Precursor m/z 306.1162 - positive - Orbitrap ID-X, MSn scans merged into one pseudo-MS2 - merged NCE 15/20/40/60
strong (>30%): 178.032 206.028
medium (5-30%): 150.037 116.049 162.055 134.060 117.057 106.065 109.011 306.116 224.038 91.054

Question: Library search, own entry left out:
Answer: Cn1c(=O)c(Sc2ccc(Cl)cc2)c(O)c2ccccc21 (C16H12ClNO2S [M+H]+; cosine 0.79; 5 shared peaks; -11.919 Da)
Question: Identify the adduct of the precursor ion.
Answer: [M+H]+
Question: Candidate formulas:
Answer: C16H19NO3S (+1.2 ppm), C14H21F2NS2 (+1.9 ppm), C13H20FNO4S (-2.6 ppm), C11H14F3N5O2 (-3.4 ppm); 17 CHNOPSFCl formulas within 5 ppm
Question: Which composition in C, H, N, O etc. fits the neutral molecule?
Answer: C16H19NO3S
Question: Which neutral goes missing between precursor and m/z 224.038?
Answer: C6H10
Question: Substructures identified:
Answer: benzene ring; pyridine
Question: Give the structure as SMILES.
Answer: O=c1c([S+]([O-])C2CCCCC2)c(O)c2ccccc2n1C
